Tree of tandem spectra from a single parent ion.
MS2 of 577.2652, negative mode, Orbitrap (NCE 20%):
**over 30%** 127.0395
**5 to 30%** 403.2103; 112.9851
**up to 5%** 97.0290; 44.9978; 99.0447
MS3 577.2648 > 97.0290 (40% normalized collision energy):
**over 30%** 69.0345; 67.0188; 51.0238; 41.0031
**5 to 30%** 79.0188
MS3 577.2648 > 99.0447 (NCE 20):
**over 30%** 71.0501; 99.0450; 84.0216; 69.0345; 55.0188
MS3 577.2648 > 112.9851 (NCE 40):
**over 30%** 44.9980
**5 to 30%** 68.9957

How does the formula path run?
C30H41O11- -(C25H36O9)-> C5H5O2-
C30H41O11- -(C25H34O9)-> C5H7O2-
Which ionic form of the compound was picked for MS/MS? [M+HCOO]-
Predicted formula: C29H40O9
Which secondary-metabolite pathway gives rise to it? Terpenoids / Steroids / Cardenolides
What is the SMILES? CC1CC(O)C2(O)OC3CC4(C=O)C(CCC5C4CCC4(C)C(C6=CC(=O)OC6)CCC54O)CC3OC2O1
